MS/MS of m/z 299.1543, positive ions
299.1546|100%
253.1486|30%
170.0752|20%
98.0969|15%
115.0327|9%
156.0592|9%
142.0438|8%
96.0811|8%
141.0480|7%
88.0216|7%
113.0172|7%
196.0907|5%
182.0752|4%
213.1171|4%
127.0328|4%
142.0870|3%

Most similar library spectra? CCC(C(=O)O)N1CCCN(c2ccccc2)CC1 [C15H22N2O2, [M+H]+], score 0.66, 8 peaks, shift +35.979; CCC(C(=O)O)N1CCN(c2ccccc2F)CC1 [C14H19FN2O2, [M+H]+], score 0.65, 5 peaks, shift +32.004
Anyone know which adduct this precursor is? [M+H]+
exact_mass_neutral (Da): 298.1463
Formulas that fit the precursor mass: C13H22N4O2S (+2.3 ppm), C10H21ClF2N6 (-4.7 ppm), C15H20F2N2O2 (-7.6 ppm), C14H23N2O3P (+8.0 ppm), C8H20F2N8S (-9.9 ppm); 27 CHNOPSFCl formulas within 10 ppm
Which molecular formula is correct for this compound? C13H22N4O2S
Which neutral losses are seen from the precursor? CH2O2 (formic acid (or H2O + CO)) to 253.1486
Rings/DBs: 5
Substructure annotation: carboxylic acid; tertiary amine
Tentative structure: CCc1nsc(N2CCCN(C(CC)C(=O)O)CC2)n1
Instrument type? Bruker timsTOF Pro 2
Energy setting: 20/40/60 eV combined
Collision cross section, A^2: 161.7
